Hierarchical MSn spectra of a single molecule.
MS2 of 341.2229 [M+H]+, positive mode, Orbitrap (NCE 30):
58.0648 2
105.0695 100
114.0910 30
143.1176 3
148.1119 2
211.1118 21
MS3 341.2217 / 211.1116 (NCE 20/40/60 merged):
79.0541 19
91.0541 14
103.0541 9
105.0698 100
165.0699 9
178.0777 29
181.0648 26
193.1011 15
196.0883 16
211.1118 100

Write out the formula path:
C21H29N2O2+, minus C6H14N2O gives C15H15O+
Formula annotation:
C21H28N2O2
Give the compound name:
N-{2-[(4-methylbenzyl)oxy]benzyl}-2-(morpholin-4-yl)ethanamine
Structure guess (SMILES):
Cc1ccc(COc2ccccc2CNCCN2CCOCC2)cc1
